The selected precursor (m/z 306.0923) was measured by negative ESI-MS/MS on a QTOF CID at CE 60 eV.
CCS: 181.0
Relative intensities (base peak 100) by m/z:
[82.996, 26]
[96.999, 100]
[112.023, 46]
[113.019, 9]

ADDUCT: [M-H]-
NEUTRAL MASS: 307.0991
FORMULA: C14H17N3O3S
RDBE: 8
NAME: N-[(3,5-dimethyl-1,2-oxazol-4-yl)methyl]-5-(acetamidomethyl)thiophene-2-carboxamide
SMILES: CC(=O)NCc1ccc(C(=O)NCc2c(C)noc2C)s1
